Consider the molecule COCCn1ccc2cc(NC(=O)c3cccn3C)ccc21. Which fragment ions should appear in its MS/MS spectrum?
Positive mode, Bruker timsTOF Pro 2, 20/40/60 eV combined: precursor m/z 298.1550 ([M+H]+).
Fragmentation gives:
# Major, above 30% of base peak
82.0657 [C5H8N+] 108.0450 [C6H6NO+] 189.1030 [C11H13N2O+] 298.1558 [C17H20N3O2+]
# Moderate, 5-30%
80.0500 [C5H6N+]
# Minor, below 5%
117.0580 [C8H7N+] 217.0978 [C12H13N2O2+] 144.0687 [C9H8N2+] 185.0714 [C11H9N2O+] 131.0609 [C8H7N2+] 157.0766 [C10H9N2+]
Collision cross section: 174.6
